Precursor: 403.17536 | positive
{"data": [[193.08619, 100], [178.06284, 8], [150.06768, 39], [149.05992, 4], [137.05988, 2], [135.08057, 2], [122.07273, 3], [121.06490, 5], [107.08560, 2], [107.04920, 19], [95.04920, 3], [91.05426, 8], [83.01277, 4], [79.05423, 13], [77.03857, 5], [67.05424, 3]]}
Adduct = [M+H]+
Formula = C22H26O7
Fragments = 193.08619 C11H13O3+, 178.06284 C10H10O3+, 150.06768 C9H10O2+
Class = Depsides and depsidones
Smiles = COc1c(C)c(O)c(C)c(C)c1C(=O)Oc1c(C)c(C)c(C(=O)O)c(OC)c1C
Instrument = Orbitrap ID-X, MSn scans merged into one pseudo-MS2
Collision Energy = stepped or merged NCE 15/20/40/60
